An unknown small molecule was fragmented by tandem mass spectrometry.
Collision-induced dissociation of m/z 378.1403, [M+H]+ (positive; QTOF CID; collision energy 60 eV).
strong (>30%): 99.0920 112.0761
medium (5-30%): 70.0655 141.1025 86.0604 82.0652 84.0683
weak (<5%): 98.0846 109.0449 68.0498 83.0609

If [M+H]+ is correct, the neutral compound is 378.1403 - 1.0073 = 377.1330 Da.
Elemental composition C17H20FN5O2S (+2.3 ppm, RDBE 10), picked from 103 formulas within 10 ppm.
Interpreting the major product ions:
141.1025 C7H13N2O+, loss of C10H8FN3OS
112.0761 C6H10NO+, loss of C11H11FN4OS
99.0920 C5H11N2+, loss of C12H10FN3O2S
86.0604 C4H8NO+, loss of C13H13FN4OS
84.0683 C4H8N2+, loss of C13H13FN3O2S
82.0652 C5H8N+, loss of C12H13FN4O2S
70.0655 C4H8N+, loss of C13H13FN4O2S
These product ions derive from CC(=O)N1CCN(Cc2nnc(C(=O)NCc3ccc(F)cc3)s2)CC1, molecular formula C17H20FN5O2S.
